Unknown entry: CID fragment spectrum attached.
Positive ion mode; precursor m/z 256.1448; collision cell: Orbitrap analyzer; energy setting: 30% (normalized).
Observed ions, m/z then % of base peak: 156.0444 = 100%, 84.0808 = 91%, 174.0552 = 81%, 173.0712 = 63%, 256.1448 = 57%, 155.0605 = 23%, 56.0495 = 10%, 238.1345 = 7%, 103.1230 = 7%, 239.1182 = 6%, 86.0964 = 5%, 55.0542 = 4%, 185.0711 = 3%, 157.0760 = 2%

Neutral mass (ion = [M+H]+): 256.1448 - 1.0073 = 255.1375 Da.
At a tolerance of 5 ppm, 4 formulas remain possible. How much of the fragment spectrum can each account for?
C7H19ClFN7 +0.3 ppm, 72%
C15H17N3O +1.4 ppm, 80%
C12H18FN3O2 -3.1 ppm, 29%
C7H21N5O3S +4.0 ppm, 30%
Alternative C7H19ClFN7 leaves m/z 238.1345 unexplained; C15H17N3O annotates it as C15H16N3+.
Looks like C15H17N3O is the answer: fragments fit, +1.4 ppm, RDBE 9.
Product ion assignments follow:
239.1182 C15H15N2O+, loss of ammonia (H3N)
238.1345 C15H16N3+, loss of water (H2O)
173.0712 C10H9N2O+, loss of C5H9N
156.0444 C10H6NO+, loss of C5H12N2
155.0605 C10H7N2+, loss of C5H11NO
86.0964 C5H12N+, loss of C10H6N2O
84.0808 C5H10N+, loss of C10H8N2O; tetrahydropyridinium (piperidine type)
56.0495 C3H6N+, loss of C12H12N2O
55.0542 C4H7+, loss of C11H11N3O
Formula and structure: C15H17N3O; O=C(NC1CCNCC1)c1cccc2cccnc12
